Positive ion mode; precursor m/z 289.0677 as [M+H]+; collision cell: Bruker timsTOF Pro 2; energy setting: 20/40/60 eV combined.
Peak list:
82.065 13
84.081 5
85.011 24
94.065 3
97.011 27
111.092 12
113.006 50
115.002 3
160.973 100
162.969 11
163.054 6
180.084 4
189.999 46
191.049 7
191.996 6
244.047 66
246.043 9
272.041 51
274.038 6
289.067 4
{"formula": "C11H16N2O3S2", "smiles": "O=C(N)C1CCN(S(=O)(=O)c2ccc(C)s2)CC1"}
